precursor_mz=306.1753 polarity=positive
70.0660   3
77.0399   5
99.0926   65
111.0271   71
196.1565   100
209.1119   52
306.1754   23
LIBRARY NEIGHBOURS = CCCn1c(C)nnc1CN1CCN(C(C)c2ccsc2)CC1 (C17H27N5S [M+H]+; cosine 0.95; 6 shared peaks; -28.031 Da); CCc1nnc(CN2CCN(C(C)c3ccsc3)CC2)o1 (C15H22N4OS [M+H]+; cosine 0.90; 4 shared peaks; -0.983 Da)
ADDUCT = [M+H]+
FORMULA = C15H23N5S
PRECURSOR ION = C15H24N5S+
SMILES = Cc1nnc(CN2CCN(C(C)c3ccsc3)CC2)n1C
INSTRUMENT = Bruker timsTOF Pro 2
COLLISION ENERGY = 20/40/60 eV combined
CCS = 168.5
